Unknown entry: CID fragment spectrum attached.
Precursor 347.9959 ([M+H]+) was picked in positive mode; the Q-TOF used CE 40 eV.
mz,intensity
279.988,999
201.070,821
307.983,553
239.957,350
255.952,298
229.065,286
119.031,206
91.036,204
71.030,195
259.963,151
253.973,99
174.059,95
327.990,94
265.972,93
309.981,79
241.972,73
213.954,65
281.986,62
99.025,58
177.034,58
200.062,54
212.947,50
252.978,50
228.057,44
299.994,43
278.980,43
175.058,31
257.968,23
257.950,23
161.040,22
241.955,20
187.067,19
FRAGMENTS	307.983 C12H8BrFN3O+; 279.988 C11H8BrFN3+; 201.070 C11H8FN3+
FORMULA	C12H9BrF3N3O
RDBE	8
GROUPS	amide, benzene ring, imidazole, aryl fluoride, aryl bromide
SMILES	O=C(Nc1nc2cc(Br)c(F)cc2[nH]1)C1(C(F)F)CC1
